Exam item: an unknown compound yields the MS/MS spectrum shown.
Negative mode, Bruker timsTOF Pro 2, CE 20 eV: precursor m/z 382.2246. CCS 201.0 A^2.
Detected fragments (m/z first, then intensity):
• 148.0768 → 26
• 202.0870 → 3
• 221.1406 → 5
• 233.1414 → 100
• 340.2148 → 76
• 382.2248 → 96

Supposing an [M-H]- ion, M works out to 382.2246 + 1.0073 = 383.2319 Da.
10 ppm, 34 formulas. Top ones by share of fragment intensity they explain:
C21H37NOS2 +0.6 ppm, 100%
C21H29N5O2 -0.6 ppm, 100%
C16H30ClN9 +1.6 ppm, 100%
C19H28F3N5 +5.7 ppm, 100%
C16H29N7O4 +9.8 ppm, 100%
Fragment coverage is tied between C21H29N5O2 and C16H30ClN9; the assignment is C21H29N5O2 (-0.6 ppm, RDBE 10).
Product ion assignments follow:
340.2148 C19H26N5O-, loss of ketene (C2H2O)
233.1414 C12H17N4O-, loss of C9H11NO
221.1406 C11H17N4O-, loss of C10H11NO
202.0870 C12H12NO2-, loss of C9H16N4
148.0768 C9H10NO-, loss of C12H18N4O
What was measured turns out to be CC(=O)N(CCC(=O)NC1CCCn2nc(C(C)C)nc21)Cc1ccccc1, i.e. C21H29N5O2.
